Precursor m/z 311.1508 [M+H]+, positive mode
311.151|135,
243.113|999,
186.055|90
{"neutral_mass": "310.1430", "formula": "C17H18N4O2", "precursor_ion": "C17H19N4O2+", "fragments": "243.113 C14H15N2O2+; 186.055 C11H8NO2+", "smiles": "Cc1onc(-c2ccccc2)c1C(=O)NCCCn1ccnc1", "name": "N-[3-(1H-imidazol-1-yl)propyl]-5-methyl-3-phenyl-1,2-oxazole-4-carboxamide", "instrument": "Orbitrap ID-X", "collision_energy": "NCE 20%"}
